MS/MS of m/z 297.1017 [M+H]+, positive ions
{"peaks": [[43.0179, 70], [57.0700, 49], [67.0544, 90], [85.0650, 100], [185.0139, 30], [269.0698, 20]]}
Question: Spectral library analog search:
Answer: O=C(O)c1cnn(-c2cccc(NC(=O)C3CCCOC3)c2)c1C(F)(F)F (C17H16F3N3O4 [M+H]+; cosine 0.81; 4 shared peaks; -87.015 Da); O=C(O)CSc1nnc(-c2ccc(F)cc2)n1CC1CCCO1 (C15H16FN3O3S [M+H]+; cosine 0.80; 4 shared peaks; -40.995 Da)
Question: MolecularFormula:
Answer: C12H16N4O3S
Question: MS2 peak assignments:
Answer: 269.0698 C10H13N4O3S+; 85.0650 C5H9O+; 67.0544 C5H7+; 57.0700 C4H9+; 43.0179 C2H3O+
Question: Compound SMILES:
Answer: CCOC(=O)c1ncn2nc(NCC3CCCO3)sc12
Question: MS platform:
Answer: Orbitrap ID-X
Question: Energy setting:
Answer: 60% (normalized)
